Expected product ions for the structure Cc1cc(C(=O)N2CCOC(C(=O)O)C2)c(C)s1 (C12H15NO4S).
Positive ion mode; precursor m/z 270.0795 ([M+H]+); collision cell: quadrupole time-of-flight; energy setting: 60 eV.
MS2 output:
65.039 (7.6);
67.055 (34.1);
70.996 (23.9);
77.039 (61.5);
78.047 (39.4);
82.995 (5.1);
84.045 (2.4);
85.011 (14.8);
86.061 (3.0);
110.019 (4.0);
111.027 (100.0);
139.022 (79.9)
